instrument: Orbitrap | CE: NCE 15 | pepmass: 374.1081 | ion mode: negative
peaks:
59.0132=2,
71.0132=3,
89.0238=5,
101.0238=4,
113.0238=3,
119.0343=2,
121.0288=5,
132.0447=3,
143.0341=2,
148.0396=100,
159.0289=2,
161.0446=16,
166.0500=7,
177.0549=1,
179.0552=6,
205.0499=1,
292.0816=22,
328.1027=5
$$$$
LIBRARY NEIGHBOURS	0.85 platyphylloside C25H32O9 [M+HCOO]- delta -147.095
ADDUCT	[M+HCOO]-
FORMULA	C14H19NO8
PRECURSOR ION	C15H20NO10-
FRAGMENTS	292.0816 C14H14NO6-, 179.0552 C6H11O6-, 166.0500 C8H8NO3-, 161.0446 C6H9O5-, 148.0396 C8H6NO2-
NP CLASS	Amino acids and Peptides; Amino acid glycosides
SMILES	N#CC=C1C=CC(O)C(O)C1OC1OC(CO)C(O)C(O)C1O
NAME	Lithospermoside
REPORTED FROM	Semiaquilegia adoxoides, Purshia mexicana, Tylosema fassoglense and 1 more
